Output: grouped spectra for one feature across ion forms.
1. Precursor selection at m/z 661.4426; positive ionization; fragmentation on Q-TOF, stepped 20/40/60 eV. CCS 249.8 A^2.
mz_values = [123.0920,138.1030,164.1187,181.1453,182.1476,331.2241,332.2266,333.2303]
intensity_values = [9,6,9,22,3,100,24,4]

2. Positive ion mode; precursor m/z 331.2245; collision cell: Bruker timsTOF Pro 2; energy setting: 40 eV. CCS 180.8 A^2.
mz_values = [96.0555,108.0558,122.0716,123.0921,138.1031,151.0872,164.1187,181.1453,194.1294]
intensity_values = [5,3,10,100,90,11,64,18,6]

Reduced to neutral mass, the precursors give 330.2177 from 661.4426 as [2M+H]+, 330.2172 from 331.2245 as [M+H]+.
FORMULA: C17H26N6O
FRAGMENTS: from the [M+H]+ precursor, 181.1453 C9H17N4+; 164.1187 C9H14N3+; 151.0872 C8H11N2O+; 138.1031 C7H12N3+; 123.0921 C7H11N2+
SMILES: Cc1nn(C)c(C)c1CC(=O)NC(C)c1nnc2n1CCCCC2
NAME: N-(1-{5H,6H,7H,8H,9H-[1,2,4]triazolo[4,3-a]azepin-3-yl}ethyl)-2-(1,3,5-trimethyl-1H-pyrazol-4-yl)acetamide
